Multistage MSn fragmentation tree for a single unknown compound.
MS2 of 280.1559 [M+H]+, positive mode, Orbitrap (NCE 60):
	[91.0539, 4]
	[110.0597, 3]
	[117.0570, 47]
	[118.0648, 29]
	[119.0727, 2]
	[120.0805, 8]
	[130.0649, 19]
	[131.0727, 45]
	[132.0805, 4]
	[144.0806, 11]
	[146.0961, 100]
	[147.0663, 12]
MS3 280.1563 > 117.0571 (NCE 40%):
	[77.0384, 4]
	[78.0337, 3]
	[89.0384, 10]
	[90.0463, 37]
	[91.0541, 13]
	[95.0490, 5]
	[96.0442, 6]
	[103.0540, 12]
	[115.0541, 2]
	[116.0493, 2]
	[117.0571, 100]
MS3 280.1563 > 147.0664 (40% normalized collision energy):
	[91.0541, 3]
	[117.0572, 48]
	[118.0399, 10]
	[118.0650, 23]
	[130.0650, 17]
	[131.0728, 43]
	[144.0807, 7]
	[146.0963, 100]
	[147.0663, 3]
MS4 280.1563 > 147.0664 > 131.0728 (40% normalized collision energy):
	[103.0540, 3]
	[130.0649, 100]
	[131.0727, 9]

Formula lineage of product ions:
C16H18N5+ -(C8H11N4)-> C8H7N+
C16H18N5+ -(C9H11N)-> C7H7N4+
{"formula": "C16H17N5", "smiles": "c1ccc(C2CCN(c3ncnc4[nH]ccc34)CC2)nc1"}
